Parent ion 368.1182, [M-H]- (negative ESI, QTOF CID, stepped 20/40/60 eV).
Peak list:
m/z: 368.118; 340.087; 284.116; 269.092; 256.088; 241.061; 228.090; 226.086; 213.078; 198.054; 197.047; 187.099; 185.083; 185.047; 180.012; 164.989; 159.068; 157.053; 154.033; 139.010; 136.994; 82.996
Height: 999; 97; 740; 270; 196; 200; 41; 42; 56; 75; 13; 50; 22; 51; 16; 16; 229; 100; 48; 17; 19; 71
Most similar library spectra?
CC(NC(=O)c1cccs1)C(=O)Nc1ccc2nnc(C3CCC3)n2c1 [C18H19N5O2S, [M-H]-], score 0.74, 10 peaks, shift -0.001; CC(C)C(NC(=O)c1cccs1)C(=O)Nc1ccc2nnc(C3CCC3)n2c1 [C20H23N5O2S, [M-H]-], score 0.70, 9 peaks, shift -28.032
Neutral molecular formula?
C18H19N5O2S
Assign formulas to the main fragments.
284.116 C14H14N5O2-; 269.092 C13H11N5O2-; 241.061 C11H7N5O2-; 159.068 C8H7N4-; 157.053 C8H5N4-
Neutral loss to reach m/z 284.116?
C4H4S
Annotated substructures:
amide, pyridine, thiophene
What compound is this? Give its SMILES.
CN(CC(=O)Nc1ccc2nnc(C3CCC3)n2c1)C(=O)c1cccs1
